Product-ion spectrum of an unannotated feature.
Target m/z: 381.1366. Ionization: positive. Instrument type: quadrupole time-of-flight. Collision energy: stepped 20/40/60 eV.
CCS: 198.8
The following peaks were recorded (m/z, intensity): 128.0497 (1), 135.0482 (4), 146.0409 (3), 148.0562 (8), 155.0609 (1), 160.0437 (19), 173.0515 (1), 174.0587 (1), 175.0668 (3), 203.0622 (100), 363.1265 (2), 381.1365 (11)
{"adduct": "[M+H]+", "formula": "C20H17FN4O3", "smiles": "Cc1cc(F)ccc1-n1ccc(C(=O)Nc2ccc3c(c2)NC(=O)C(C)O3)n1", "name": "1-(4-fluoro-2-methylphenyl)-N-(2-methyl-3-oxo-3,4-dihydro-2H-1,4-benzoxazin-6-yl)-1H-pyrazole-3-carboxamide"}
